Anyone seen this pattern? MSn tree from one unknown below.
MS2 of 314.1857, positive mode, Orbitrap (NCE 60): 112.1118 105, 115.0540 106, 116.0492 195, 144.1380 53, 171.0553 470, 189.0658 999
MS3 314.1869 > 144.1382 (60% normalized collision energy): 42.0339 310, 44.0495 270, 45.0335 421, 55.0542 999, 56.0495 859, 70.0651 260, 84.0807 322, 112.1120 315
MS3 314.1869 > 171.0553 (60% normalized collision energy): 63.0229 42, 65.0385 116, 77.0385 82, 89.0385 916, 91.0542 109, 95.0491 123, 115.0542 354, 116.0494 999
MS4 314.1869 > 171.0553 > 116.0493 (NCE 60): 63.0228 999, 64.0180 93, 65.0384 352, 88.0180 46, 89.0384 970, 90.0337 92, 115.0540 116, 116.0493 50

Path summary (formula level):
C18H24N3O2+ -(C10H6N2O)-> C8H18NO+
C18H24N3O2+ -(C8H17NO)-> C10H7N2O+ -(C2HNO)-> C8H6N+
ADDUCT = [M+H]+
FORMULA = C18H23N3O2
NAME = 4-(2-METHOXYETHYL)-1-(3-PHENYL-1H-PYRAZOLE-5-CARBONYL)PIPERIDINE
SMILES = COCCC1CCN(C(=O)c2cc(-c3ccccc3)n[nH]2)CC1
